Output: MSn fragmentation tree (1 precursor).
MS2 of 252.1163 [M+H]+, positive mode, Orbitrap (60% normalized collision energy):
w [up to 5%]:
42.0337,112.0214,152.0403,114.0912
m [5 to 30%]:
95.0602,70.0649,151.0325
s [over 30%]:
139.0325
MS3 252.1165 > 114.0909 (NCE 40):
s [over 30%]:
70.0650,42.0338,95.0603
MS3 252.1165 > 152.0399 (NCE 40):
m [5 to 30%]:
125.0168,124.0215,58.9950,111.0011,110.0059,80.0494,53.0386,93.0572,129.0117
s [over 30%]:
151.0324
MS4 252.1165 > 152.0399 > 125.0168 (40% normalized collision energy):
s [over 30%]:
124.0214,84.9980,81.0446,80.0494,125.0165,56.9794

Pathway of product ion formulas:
C12H18N3OS+ -(C6H6N2S)-> C6H12NO+
C12H18N3OS+ -(C5H10NO)-> C7H8N2S+ -(C2H3)-> C5H5N2S+
So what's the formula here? C12H17N3OS. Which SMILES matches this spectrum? Cc1nc2sccn2c1CNC1CCOCC1.
